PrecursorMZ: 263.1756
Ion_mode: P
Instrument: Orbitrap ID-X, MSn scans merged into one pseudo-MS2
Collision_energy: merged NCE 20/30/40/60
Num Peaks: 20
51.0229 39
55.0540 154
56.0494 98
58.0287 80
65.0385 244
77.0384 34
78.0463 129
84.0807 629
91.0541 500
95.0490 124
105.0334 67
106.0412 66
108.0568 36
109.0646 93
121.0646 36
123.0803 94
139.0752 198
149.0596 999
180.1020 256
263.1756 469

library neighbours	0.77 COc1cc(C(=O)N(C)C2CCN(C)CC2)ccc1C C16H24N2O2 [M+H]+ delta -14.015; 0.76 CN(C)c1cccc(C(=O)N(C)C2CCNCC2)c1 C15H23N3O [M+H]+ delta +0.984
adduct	[M+H]+
formula	C15H22N2O2
precursor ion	C15H23N2O2+
fragments	149.0596 C9H9O2+; 91.0541 C7H7+; 84.0807 C5H10N+
rdbe	6
smiles	COc1cc(C(=O)N(C)C2CCNCC2)ccc1C
